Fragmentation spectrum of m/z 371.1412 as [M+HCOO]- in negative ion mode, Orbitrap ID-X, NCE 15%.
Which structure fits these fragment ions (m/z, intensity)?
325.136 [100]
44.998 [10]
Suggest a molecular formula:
C19H19FN2O2
Canonical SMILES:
C1CC(=O)N(c2cc(NC(=O)Cc3ccc(F)cc3)ccc2C)C1
So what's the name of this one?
2-(4-fluorophenyl)-N-[4-methyl-3-(2-oxopyrrolidin-1-yl)phenyl]acetamide
